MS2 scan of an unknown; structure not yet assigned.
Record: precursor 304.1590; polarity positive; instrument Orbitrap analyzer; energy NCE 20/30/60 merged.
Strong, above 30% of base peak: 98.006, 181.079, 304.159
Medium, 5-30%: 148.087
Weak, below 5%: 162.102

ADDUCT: [M+H]+
FORMULA: C15H21N5S
SMILES: Cc1cnc(N(C)C2CCCN(Cc3cncs3)C2)nc1
